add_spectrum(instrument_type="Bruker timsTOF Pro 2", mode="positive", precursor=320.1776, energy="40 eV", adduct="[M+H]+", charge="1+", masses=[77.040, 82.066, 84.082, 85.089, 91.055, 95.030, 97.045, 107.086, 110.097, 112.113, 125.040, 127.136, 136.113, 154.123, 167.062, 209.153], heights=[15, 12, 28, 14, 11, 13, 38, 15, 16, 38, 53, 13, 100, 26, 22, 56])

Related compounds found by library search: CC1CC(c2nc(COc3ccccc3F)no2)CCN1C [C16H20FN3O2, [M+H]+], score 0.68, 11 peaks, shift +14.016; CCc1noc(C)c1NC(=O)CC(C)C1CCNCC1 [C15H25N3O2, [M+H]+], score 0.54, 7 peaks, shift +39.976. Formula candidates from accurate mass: C17H22FN3O2 (+2.3 ppm), C14H26FN3O2S (-8.3 ppm), C15H30NO2PS (-9.9 ppm); 23 CHNOPSFCl formulas within 10 ppm. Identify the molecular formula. C17H22FN3O2. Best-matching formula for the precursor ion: C17H23FN3O2+. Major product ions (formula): 167.062 C8H8FN2O+, 125.040 C7H6FO+, 112.113 C7H14N+, 110.097 C7H12N+, 97.045 C6H6F+, 95.030 C6H4F+, 85.089 C5H11N+, 84.082 C5H10N+. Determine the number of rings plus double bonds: 8. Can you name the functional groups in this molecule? secondary amine, benzene ring, piperidine, aryl fluoride. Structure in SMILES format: CC(Cc1nc(COc2ccccc2F)no1)C1CCNCC1. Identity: 4-(1-{3-[(2-fluorophenoxy)methyl]-1,2,4-oxadiazol-5-yl}propan-2-yl)piperidine.
